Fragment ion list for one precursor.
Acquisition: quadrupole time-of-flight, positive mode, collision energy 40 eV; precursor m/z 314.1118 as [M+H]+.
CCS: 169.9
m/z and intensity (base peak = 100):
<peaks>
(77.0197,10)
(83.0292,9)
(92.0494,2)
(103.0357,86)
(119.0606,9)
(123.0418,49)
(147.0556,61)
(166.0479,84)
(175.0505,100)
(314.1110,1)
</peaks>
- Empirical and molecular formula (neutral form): C14H14F3N3O2
- Functional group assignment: amide, benzene ring, pyrrolidine, imidazole, trifluoromethyl
- Give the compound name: 1-methyl-6-[3-(trifluoromethyl)pyrrolidine-1-carbonyl]-2,3-dihydro-1H-1,3-benzodiazol-2-one
- Any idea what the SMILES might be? Cn1c(=O)[nH]c2ccc(C(=O)N3CCC(C(F)(F)F)C3)cc21
